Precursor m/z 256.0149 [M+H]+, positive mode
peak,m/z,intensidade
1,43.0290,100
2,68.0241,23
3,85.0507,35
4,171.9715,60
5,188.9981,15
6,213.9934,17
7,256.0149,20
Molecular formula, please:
C9H7Cl2N5
Parent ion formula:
C9H8Cl2N5+
Molecule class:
Halobenzenes
State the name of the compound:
Irsogladine
Suggested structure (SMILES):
Nc1nc(N)nc(-c2cc(Cl)ccc2Cl)n1
Instrument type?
Orbitrap ID-X
Energy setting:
NCE 45%
